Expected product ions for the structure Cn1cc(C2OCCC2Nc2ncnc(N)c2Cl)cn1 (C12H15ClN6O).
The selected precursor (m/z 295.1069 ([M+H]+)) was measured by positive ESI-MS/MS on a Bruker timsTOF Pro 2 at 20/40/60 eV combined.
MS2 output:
s [> 30 %]:
145.028 [C4H6ClN4+] 265.097 [C11H14ClN6+] 277.097 [C12H14ClN6+] 295.108 [C12H16ClN6O+]
m [5–30 %]:
95.061 [C5H7N2+] 100.991 118.018 121.077 [C7H9N2+] 123.056 [C6H7N2O+] 133.077 [C8H9N2+] 151.088 213.055 [C8H10ClN4O+]
CCS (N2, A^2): 171.5
